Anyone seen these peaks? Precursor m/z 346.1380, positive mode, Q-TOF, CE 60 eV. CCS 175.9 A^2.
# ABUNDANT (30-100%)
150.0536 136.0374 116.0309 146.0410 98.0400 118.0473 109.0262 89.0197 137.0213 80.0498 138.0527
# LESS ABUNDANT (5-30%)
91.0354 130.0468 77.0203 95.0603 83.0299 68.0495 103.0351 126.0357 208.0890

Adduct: [M+H]+
Neutral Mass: 345.1300
Fragments: 150.0536 C6H7F3N+; 136.0374 C5H5F3N+; 116.0309 C5H4F2N+
Formula: C15H18F3N3O3
Groups: amide; pyrrolidine; trifluoromethyl
Smiles: C1CN(C(=O)COCC=C)CC1(c1nc(C2CC2)no1)C(F)(F)F
